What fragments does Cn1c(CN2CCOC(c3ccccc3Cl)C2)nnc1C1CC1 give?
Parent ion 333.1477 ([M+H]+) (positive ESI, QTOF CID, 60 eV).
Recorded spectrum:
above 30% of base peak:
103.055 125.016 130.066 144.082 180.058
5-30%:
77.039 91.055 102.047 115.055 116.062 124.088 127.055 128.063 137.016 138.024 139.031 151.027 164.027 210.069
Collision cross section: 179.7
